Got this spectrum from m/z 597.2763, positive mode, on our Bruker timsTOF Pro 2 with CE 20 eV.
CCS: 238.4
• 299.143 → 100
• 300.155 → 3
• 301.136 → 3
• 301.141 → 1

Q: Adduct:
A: [2M+H]+
Q: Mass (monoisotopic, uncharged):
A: 298.1351
Q: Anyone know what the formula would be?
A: C14H22N2O3S
